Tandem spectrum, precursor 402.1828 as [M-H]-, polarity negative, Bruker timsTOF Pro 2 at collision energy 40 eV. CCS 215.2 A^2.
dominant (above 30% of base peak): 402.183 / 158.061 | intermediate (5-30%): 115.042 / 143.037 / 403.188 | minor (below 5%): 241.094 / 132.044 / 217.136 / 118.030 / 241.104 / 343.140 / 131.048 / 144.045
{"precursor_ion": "C24H24N3O3-", "fragments": "158.061 C10H8NO-; 143.037 C9H5NO-", "formula": "C24H25N3O3", "rdbe": "14", "groups": "amide; methoxy; benzene ring; pyridine", "smiles": "N1(C(=O)c2ccc(NC(=O)c3cc4ccccc4c(OC)n3)cc2)CCCCCC1"}
